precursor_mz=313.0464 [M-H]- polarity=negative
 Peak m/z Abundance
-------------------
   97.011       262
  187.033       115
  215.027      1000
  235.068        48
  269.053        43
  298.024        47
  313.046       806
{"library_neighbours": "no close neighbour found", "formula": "C16H14N2OS2", "fragments": "215.027 C11H7N2OS-, 187.033 C10H7N2S-, 97.011 C5H5S-", "rdbe": "11", "groups": "amide, pyridine, thiophene", "smiles": "Cc1ccc(C(=O)NCc2cncc(-c3cccs3)c2)s1", "instrument": "Orbitrap ID-X", "collision_energy": "NCE 20"}
